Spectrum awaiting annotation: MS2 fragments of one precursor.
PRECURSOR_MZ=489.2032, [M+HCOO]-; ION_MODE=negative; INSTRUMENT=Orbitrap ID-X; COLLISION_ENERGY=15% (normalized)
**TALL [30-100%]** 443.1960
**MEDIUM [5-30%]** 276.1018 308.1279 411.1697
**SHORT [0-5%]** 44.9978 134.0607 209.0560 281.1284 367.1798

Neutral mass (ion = [M+HCOO]-): 489.2032 - 44.9982 = 444.2050 Da.
Of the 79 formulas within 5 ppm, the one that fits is C27H28N2O4 (+0.2 ppm, RDBE 15).
With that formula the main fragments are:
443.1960 C27H27N2O4-, loss of formic acid from the adduct (CH2O2)
411.1697 C26H23N2O3-, loss of C2H6O3
308.1279 C19H18NO3-, loss of C9H11NO3
276.1018 C18H14NO2-, loss of C10H15NO4
134.0607 C8H8NO-, loss of C20H21NO5
44.9978 CHO2-, loss of C27H28N2O4
Which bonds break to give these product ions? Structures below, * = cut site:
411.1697 *C(=O)C(Cc1ccccc1)NC(=O)C(Cc1ccccc1)NC(=O)c1ccc(C)cc1
308.1279 *C(Cc1ccccc1)C(=O)NC(Cc1ccccc1)C(=O)OC
276.1018 *C(=O)C(Cc1ccccc1)NC(=O)C(*)Cc1ccccc1
134.0607 *NC(=O)c1ccc(C)cc1
What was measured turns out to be COC(=O)C(Cc1ccccc1)NC(=O)C(Cc1ccccc1)NC(=O)c1ccc(C)cc1, i.e. C27H28N2O4.
